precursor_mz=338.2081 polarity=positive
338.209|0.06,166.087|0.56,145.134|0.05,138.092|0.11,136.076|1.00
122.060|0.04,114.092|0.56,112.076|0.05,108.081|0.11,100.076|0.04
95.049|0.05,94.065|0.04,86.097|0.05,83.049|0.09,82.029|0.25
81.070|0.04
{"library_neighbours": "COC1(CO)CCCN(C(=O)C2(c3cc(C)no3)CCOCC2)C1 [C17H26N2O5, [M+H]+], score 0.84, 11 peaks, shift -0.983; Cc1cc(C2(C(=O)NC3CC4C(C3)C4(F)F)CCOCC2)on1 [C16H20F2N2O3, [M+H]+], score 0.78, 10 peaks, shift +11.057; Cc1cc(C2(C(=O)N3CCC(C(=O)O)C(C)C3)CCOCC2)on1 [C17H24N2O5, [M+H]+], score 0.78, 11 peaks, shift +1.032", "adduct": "[M+H]+", "candidate_formulas": "C10H24F5N7 (-1.5 ppm), C17H27N3O4 (+2.0 ppm), C15H32NO5P (-2.9 ppm), C18H28FN3S (+6.0 ppm), C22H27NO2 (-10.0 ppm); 25 CHNOPSFCl formulas within 10 ppm", "formula": "C17H27N3O4", "smiles": "Cc1cc(C2(C(=O)N(C)CC3CN(C)CCO3)CCOCC2)on1", "instrument": "Bruker timsTOF Pro 2", "collision_energy": "40 eV", "ccs": "179.4"}
